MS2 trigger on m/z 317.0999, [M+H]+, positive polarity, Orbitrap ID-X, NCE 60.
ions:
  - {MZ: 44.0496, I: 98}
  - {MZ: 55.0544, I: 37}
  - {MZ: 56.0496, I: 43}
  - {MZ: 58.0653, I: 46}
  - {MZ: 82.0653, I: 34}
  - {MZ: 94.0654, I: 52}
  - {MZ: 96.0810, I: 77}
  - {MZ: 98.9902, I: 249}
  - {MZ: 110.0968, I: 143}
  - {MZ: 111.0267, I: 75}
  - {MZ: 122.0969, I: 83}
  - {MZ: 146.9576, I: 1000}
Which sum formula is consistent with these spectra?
C13H20N2O3S2
Q: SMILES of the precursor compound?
COC1CCN(C2CN(S(=O)(=O)c3cccs3)C2)CC1
